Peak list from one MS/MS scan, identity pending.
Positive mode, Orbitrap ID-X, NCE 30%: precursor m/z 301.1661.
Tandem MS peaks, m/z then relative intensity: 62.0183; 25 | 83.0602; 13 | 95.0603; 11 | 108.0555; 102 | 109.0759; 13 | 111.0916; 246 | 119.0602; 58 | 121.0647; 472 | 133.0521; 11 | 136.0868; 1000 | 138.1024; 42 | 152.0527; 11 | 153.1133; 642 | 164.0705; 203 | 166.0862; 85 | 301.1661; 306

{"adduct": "[M+H]+", "neutral_mass": "300.1586", "formula": "C16H20N4O2", "rdbe": "9", "smiles": "CCn1ncc(C=NNC(=O)Cc2ccc(OC)cc2)c1C"}
